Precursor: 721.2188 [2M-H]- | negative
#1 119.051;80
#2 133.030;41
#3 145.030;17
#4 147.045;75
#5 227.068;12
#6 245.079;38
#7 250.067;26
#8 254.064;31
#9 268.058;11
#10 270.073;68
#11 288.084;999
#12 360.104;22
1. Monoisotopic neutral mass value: 361.1126
2. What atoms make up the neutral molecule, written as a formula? C19H17F2NO4
3. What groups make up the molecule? carboxylic acid; amide; benzene ring; aryl fluoride
4. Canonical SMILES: O=C(O)CCN(Cc1ccc(F)c(F)c1)C(=O)C1Cc2ccccc2O1
5. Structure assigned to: 3-{N-[(3,4-difluorophenyl)methyl]-1-(2,3-dihydro-1-benzofuran-2-yl)formamido}propanoic acid
6. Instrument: Bruker timsTOF Pro 2
7. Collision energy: 60 eV
8. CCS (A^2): 265.3
